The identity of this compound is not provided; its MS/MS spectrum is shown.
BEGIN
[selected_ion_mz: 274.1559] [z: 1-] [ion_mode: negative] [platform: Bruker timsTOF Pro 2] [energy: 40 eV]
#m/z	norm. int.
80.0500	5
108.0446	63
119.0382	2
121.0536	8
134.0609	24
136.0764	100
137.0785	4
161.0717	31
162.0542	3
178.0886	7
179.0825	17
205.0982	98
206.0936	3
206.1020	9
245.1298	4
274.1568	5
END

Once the [M-H]- adduct is accounted for, M = 274.1559 + 1.0073 = 275.1632 Da.
Elemental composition C15H21N3O2 (-0.7 ppm, RDBE 7), picked from 10 formulas within 10 ppm.
Here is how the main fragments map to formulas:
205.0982 C11H13N2O2-, loss of C4H7N
161.0717 C9H9N2O-, loss of C6H11NO
136.0764 C8H10NO-, loss of C7H10N2O
134.0609 C8H8NO-, loss of C7H12N2O
108.0446 C6H6NO-, loss of C9H14N2O
Here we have N-{1-aminospiro[2.3]hexan-5-yl}-6-ethyl-2-hydroxy-5-methylpyridine-3-carboxamide, C15H21N3O2, whose SMILES is CCc1nc(O)c(C(=O)NC2CC3(C2)CC3N)cc1C.
This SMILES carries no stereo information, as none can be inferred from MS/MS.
